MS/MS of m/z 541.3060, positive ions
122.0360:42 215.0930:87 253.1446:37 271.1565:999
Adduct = [2M+H]+
Formula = C15H18N4O
Fragments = 271.1565 C15H19N4O+, 253.1446 C15H17N4+, 215.0930 C11H11N4O+, 122.0360 C5H4N3O+
Smiles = CC(C)(C)c1ccc(NC(=O)c2nccnc2N)cc1
Instrument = Bruker timsTOF Pro 2
Collision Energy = 40 eV
